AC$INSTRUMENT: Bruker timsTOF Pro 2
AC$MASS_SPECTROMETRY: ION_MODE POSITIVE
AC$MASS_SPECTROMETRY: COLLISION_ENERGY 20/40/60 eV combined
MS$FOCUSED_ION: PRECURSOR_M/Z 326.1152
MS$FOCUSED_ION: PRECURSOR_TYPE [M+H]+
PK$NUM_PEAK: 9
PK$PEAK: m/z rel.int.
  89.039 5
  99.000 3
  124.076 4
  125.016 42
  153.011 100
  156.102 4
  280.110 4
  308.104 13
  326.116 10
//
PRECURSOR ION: C16H21ClNO4+
FRAGMENTS: 308.104 C16H19ClNO3+; 156.102 C8H14NO2+; 153.011 C8H6ClO+; 125.016 C7H6Cl+; 89.039 C7H5+
DIAGNOSTIC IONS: 125.016 = chlorobenzyl
FORMULA: C16H20ClNO4
RDBE: 7
GROUPS: carboxylic acid; amide; methoxy; benzene ring; piperidine; aryl chloride
SMILES: COCC1(C(=O)O)CCCN(C(=O)c2ccc(Cl)cc2C)C1
